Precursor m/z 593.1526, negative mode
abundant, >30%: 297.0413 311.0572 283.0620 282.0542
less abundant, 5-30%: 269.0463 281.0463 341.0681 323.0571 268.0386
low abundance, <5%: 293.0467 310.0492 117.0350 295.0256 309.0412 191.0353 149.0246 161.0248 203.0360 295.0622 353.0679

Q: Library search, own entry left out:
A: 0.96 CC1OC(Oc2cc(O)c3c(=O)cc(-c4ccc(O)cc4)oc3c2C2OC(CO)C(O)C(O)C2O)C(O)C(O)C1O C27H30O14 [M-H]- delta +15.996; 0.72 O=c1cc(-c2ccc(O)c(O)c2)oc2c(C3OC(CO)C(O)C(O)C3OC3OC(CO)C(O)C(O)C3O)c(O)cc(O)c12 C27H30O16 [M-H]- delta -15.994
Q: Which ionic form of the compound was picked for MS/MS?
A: [M-H]-
Q: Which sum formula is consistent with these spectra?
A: C27H30O15
Q: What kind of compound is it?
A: Phenylpropanoids and polyketides / Flavonoids
Q: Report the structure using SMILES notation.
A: O=c1cc(-c2ccc(O)cc2)oc2cc(OC3OC(CO)C(O)C(O)C3O)c(C3OC(CO)C(O)C(O)C3O)c(O)c12
Q: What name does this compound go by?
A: Saponarin
Q: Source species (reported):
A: Plagiomnium cuspidatum, Hordeum vulgare, Bryonia dioica, Bryonia alba
Q: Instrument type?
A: Orbitrap ID-X
Q: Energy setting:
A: 60% (normalized)
